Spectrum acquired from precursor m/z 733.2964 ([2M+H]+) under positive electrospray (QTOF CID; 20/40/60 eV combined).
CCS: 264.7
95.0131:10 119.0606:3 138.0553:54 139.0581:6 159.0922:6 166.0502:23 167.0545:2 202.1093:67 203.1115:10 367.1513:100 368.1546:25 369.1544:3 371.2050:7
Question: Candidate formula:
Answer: C18H18N6O3
Question: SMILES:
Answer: c1ccc(NC(=O)C(C)NC(=O)c2ccco2)cc1-c1nnnn1C1CC1
